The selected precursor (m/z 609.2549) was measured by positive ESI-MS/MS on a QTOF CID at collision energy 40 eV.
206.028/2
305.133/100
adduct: [2M+H]+
formula: C16H20N2O2S
smiles: c1(C(=O)N2CCCCCC2)ccc2c(c1)NC(=O)CCS2
